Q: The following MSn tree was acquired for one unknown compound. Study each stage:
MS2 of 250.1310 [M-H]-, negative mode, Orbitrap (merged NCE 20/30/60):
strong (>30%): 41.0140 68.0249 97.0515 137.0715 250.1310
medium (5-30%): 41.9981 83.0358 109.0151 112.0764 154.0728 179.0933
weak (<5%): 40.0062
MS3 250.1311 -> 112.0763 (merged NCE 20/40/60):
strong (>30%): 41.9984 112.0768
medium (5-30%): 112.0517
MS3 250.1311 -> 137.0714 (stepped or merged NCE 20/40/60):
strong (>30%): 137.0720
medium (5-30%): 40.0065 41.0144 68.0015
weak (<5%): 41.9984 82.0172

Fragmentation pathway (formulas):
C11H16N5O2- -(C5H6N4O)-> C6H10NO-
Which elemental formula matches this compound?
C11H17N5O2
Predicted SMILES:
CNC(=O)Cn1cnc(NC(=O)CCC2CC2)n1
